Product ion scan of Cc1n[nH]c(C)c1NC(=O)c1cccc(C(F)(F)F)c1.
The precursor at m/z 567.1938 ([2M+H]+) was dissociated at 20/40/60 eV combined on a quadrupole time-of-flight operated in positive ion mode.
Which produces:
95.0612 6
284.1011 100
Collision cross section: 241.3
